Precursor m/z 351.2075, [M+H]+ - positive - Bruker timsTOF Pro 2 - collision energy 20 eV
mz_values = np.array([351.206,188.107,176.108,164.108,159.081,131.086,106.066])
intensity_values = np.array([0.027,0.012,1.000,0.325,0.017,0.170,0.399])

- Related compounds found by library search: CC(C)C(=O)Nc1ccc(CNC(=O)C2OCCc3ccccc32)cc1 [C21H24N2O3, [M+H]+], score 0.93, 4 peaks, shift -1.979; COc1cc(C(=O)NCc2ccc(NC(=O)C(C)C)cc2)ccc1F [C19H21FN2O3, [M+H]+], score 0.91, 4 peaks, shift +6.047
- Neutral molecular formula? C22H26N2O2
- Give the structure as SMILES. CC(C)C(=O)Nc1ccc(CNC(=O)C2(c3ccccc3)CCC2)cc1
- Compound: N-{[4-(2-methylpropanamido)phenyl]methyl}-1-phenylcyclobutane-1-carboxamide
